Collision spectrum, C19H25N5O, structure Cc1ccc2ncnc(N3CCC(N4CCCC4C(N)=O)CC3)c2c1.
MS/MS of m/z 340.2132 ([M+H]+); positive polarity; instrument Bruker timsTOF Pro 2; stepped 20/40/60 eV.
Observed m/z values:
# 30-100%
172.087	226.135	340.214
# 5-30%
110.097	143.061	145.077	157.064
# 0-5%
198.103
